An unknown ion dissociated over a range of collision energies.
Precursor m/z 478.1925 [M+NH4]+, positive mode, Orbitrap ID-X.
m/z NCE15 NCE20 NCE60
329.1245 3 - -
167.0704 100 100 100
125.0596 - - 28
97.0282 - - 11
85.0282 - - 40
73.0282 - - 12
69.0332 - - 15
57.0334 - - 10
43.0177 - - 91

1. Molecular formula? C20H28O12
2. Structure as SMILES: C1OC(OCC2OC(Oc3ccc(C(C)=O)cc3OC)C(O)C(O)C2O)C(O)C(O)C1O
3. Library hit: Neolloydosin
